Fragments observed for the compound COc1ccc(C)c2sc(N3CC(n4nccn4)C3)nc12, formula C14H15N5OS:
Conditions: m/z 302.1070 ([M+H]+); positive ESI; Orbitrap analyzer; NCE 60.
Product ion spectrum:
mass/charge:
62.0182, 164.0162, 165.0241, 191.0399, 192.0349, 207.0585, 217.0429, 218.0507
Abundance:
7, 6, 11, 6, 100, 51, 60, 13
assignment:
-, C8H6NOS+, -, C10H9NOS+, -, C10H11N2OS+, C11H9N2OS+, -
